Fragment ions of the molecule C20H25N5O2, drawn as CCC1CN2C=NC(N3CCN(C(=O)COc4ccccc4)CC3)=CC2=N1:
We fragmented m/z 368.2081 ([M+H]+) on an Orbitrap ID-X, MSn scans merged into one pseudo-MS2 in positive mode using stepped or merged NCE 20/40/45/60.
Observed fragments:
(368.2075, 100),(177.1135, 99),(232.1558, 55),(191.1290, 50),(135.0665, 16),(123.0664, 14),(55.0542, 11),(165.1134, 10),(79.0289, 10),(234.1714, 9),(147.0664, 9),(93.0446, 8)
